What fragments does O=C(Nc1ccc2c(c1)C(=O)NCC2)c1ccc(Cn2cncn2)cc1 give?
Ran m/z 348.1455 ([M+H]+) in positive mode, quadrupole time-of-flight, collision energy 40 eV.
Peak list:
mz,intensity,formula
279.113,10,C17H15N2O2+
262.096,3,C16H12N3O+
261.102,7,C17H13N2O+
251.118,12,C16H15N2O+
250.087,2,C16H12NO2+
236.107,17,C16H14NO+
234.092,4,C16H12NO+
218.097,9,C16H12N+
208.113,14,C15H14N+
207.104,3,C15H13N+
186.066,2,C10H8N3O+
159.056,4,C9H7N2O+
119.049,100,C8H7O+
118.042,42,
91.055,16,C7H7+
90.047,14,C7H6+
89.039,4,C7H5+
CCS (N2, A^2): 178.6
